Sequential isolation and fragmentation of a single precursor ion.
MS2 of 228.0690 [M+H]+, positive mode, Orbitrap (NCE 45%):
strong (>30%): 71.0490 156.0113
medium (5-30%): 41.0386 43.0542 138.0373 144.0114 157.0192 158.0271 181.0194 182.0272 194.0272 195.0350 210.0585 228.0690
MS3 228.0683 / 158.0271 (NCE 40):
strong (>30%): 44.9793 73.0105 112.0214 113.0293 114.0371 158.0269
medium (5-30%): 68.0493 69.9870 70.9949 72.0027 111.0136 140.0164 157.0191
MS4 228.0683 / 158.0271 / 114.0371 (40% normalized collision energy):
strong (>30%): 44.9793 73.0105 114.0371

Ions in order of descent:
C10H14NO3S+, minus C4H6O gives C6H8NO2S+, minus CO2 gives C5H8NS+
Question: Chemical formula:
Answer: C10H13NO3S
Question: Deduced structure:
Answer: Cc1nc(C2CCCOC2)sc1C(=O)O
